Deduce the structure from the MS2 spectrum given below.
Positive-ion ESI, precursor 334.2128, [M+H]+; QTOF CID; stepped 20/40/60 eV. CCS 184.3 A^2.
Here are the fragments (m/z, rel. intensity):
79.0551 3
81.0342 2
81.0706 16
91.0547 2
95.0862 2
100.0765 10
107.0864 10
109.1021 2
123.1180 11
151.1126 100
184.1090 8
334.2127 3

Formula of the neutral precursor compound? C18H27N3O3. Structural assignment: c1(C)noc(C2C(C)OCCN2C(=O)C=C2CCC(C)(C)CC2)n1.
